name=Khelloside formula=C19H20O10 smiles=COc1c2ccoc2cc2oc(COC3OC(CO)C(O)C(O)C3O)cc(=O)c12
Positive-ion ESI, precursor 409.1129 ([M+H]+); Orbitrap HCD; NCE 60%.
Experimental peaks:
247.0602 (21, C13H11O5+), 232.0369 (100, C12H8O5+), 230.0576 (8, C13H10O4+), 203.0340 (7, C11H7O4+), 201.0547 (22, C12H9O3+), 187.0390 (15, C11H7O3+), 186.0312 (39, C11H6O3+), 69.0333 (5, C4H5O+)
